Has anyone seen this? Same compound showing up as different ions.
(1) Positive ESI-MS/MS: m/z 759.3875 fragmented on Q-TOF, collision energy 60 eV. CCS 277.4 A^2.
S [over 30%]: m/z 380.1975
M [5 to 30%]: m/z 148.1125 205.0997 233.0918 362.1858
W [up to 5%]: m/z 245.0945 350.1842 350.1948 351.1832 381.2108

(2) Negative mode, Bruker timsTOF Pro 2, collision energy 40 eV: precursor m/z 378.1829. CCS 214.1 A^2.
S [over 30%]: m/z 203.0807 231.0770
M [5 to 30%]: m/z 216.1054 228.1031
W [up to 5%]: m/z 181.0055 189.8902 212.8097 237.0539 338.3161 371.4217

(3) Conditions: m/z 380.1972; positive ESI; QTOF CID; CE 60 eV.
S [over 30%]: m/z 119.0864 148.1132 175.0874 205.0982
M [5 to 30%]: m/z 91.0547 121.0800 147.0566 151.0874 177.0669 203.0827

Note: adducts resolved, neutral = 379.1901 from 759.3875 as [2M+H]+; 379.1902 from 378.1829 as [M-H]-; 379.1899 from 380.1972 as [M+H]+.
formula: C22H25N3O3
fragments: from the [2M+H]+ precursor, 380.1975 C22H26N3O3+, 362.1858 C22H24N3O2+, 233.0918 C12H13N2O3+, 148.1125 C10H14N+
smiles: Cc1cc(C)c(N2CC(C(=O)Nc3cnc4c(c3)COCC4)CC2=O)c(C)c1
